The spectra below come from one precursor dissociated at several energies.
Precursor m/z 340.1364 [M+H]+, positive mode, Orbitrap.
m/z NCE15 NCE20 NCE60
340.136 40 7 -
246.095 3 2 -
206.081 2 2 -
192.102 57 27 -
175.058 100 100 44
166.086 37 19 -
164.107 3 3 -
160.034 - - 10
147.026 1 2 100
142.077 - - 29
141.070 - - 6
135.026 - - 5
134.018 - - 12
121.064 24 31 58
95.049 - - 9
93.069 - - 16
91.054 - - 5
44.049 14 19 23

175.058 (C11H11S+) dominates at low energy and 147.026 (C9H7S+) at high energy.
{"fragments": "192.102 C11H14NO2+, 175.058 C11H11S+, 166.086 C9H12NO2+, 160.034 C10H8S+, 147.026 C9H7S+, 134.018 C8H6S+, 121.064 C8H9O+, 93.069 C7H9+", "formula": "C20H21NO2S", "name": "N-[1-(1-benzothiophen-3-yl)propan-2-yl]-2-phenoxypropanamide", "smiles": "CC(Cc1csc2ccccc12)NC(=O)C(C)Oc1ccccc1"}
